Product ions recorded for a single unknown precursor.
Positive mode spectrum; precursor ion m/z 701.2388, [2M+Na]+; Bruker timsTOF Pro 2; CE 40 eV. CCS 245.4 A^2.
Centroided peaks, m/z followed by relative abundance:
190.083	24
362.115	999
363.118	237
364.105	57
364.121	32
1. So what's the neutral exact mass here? 339.1253
2. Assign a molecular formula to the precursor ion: C30H42N6NaO8S2+
3. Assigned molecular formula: C15H21N3O4S
4. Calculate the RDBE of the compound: 7
5. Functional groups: ester; amide; methoxy; piperidine; thiazole
6. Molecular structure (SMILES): CCC(=O)N1CCCCC1C(=O)Nc1nc(CC(=O)OC)cs1
